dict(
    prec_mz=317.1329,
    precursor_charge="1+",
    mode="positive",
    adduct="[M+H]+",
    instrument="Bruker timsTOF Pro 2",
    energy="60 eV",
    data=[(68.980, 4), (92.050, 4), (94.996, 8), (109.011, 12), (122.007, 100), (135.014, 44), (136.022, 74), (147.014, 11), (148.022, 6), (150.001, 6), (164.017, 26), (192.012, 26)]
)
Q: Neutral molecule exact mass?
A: 316.1245
Q: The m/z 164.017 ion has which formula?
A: C8H6NOS+
Q: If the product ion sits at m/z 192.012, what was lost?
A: C8H15N
Q: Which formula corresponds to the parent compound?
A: C17H20N2O2S
Q: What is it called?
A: N-cyclopropyl-N-(1-cyclopropylethyl)-3-oxo-3,4-dihydro-2H-1,4-benzothiazine-7-carboxamide
Q: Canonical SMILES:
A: CC(C1CC1)N(C(=O)c1ccc2c(c1)SCC(=O)N2)C1CC1
